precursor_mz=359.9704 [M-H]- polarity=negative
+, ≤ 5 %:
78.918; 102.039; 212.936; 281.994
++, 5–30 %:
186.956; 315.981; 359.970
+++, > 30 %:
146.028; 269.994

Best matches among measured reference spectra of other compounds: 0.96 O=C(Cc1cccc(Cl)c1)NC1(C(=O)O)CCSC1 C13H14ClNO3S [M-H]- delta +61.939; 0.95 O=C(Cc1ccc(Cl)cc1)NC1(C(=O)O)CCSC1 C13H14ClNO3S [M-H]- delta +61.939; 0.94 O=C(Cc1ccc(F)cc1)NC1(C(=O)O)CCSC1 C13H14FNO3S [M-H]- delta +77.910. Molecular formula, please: C13H13BrFNO3S. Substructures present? carboxylic acid, amide, thioether, benzene ring, aryl fluoride, aryl bromide. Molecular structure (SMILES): O=C(Cc1ccc(F)c(Br)c1)NC1(C(=O)O)CCSC1. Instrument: Bruker timsTOF Pro 2. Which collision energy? 20 eV. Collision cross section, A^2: 175.6.
